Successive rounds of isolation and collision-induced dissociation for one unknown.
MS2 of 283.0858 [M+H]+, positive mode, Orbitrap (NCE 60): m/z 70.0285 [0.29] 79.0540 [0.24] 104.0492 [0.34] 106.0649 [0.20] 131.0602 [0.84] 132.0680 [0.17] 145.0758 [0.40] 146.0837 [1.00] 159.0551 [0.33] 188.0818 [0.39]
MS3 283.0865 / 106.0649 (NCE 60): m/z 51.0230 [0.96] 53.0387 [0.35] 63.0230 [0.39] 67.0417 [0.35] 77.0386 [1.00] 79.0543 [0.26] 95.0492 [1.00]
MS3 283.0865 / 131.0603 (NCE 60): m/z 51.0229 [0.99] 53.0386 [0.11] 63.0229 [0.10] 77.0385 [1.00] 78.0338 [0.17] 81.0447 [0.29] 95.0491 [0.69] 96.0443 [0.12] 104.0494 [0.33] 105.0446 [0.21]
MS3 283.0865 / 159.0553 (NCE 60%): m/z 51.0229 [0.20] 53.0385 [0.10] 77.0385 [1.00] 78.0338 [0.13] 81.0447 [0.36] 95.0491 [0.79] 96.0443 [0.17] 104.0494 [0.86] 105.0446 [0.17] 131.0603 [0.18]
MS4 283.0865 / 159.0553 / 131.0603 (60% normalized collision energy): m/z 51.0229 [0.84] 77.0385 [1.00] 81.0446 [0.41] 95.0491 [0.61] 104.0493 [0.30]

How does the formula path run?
C11H15N4O3S+, minus C3H8N2O3S gives C8H7N2+
C11H15N4O3S+, minus C2H8N2O2S gives C9H7N2O+, minus CO gives C8H7N2+
Proposed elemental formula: C11H14N4O3S. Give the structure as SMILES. Cc1c(C(=O)NCCS(N)(=O)=O)ccc2cncn12.
